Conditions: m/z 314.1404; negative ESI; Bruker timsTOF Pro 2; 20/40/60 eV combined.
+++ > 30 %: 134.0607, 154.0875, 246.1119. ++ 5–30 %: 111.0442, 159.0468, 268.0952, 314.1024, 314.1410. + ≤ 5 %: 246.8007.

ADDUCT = [M-H]-
FORMULA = C18H21NO4
SMILES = O=C(O)C1CC12CCN(C(=O)Cc1ccc3c(c1)CCO3)CC2
NAME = 6-[2-(2,3-dihydro-1-benzofuran-5-yl)acetyl]-6-azaspiro[2.5]octane-1-carboxylic acid
